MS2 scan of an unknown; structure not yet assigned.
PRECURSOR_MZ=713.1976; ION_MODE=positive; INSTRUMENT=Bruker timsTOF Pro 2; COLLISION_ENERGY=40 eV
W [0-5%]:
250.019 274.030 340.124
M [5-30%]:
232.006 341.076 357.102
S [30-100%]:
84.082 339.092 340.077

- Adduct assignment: [2M+H]+
- Monoisotopic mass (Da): 356.0943
- Precursor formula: C34H33N8O6S2+
- Neutral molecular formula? C17H16N4O3S
- RDB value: 12
- Give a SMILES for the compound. NC1(c2noc(-c3csc(-c4ccc5c(c4)OCO5)n3)n2)CCCC1
